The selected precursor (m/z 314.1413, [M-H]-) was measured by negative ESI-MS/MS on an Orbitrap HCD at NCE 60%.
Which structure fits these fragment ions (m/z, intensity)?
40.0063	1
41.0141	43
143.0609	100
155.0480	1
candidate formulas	C19H17N5 (+0.6 ppm), C12H27Cl2N3O2 (+1.7 ppm), C9H26N5O3PS (-2.6 ppm), C18H21NO4 (+4.8 ppm); 17 CHNOPSFCl formulas within 5 ppm
formula	C19H17N5
smiles	CC(N=C(NC#N)Nc1cccc2ncccc12)c1ccccc1
